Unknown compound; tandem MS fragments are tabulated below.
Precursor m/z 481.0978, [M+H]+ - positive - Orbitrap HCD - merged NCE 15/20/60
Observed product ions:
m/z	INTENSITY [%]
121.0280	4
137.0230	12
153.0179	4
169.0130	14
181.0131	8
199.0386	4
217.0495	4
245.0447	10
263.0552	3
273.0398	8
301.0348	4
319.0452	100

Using [M+H]+, the arithmetic 481.0978 - 1.0073 gives 480.0905 Da for M.
246 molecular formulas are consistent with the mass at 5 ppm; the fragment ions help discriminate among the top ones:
C23H23ClFO6P +0.1 ppm, 100%
C17H16F4N4O8 +0.2 ppm, 100%
C21H20O13 +0.3 ppm, 100%
C16H17N8O8P -0.4 ppm, 100%
C15H13FN10O8 +0.7 ppm, 100%
Rather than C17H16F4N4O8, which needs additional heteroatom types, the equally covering C21H20O13 is selected (+0.3 ppm, RDBE 12).
Candidate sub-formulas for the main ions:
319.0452 C15H11O8+, loss of an anhydrohexose (C6H10O5)
301.0348 C15H9O7+, loss of a hexose (C6H12O6)
273.0398 C14H9O6+, loss of C7H12O7
181.0131 C8H5O5+, loss of C13H16O8
153.0179 C7H5O4+, loss of C14H16O9; flavonoid A-ring RDA ion (1,3A+)
NPClassifier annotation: Shikimates and Phenylpropanoids / Flavonoids
Confirmed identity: Quercetagitrin, C21H20O13, OC1C(Oc2cc3oc(-c4ccc(O)c(O)c4)c(O)c(=O)c3c(O)c2O)OC(CO)C(O)C1O
